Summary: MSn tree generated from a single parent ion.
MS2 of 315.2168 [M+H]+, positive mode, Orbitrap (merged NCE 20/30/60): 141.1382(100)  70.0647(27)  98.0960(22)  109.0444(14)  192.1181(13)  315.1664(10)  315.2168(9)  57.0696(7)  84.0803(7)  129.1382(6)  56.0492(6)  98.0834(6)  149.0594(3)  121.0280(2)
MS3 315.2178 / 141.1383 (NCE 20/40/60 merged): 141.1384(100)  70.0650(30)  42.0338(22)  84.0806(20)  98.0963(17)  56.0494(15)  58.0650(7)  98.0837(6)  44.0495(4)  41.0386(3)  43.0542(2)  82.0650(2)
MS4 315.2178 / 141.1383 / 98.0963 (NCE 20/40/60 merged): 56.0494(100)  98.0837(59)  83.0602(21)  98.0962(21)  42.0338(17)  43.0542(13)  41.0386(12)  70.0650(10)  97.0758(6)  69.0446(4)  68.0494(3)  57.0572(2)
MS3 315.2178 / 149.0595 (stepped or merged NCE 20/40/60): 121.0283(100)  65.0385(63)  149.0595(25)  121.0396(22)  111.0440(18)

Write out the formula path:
C18H27N4O+, minus C10H10N2O gives C8H17N2+, minus C2H5N gives C6H12N+
C18H27N4O+, minus C11H20N gives C7H7N3O+
FORMULA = C18H26N4O
SMILES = Cc1ccc(-c2noc(CCN3CCN(C(C)C)CC3)n2)cc1
